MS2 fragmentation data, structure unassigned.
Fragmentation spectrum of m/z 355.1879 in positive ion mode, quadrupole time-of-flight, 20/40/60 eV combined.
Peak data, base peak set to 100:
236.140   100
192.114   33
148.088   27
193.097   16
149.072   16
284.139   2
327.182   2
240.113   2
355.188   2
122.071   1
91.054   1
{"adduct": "[M+H]+", "formula": "C18H22N6O2", "smiles": "n1nn(CCNC(=O)c2nn(C)c3c2CC(C)OC3C)c2ccccc12"}
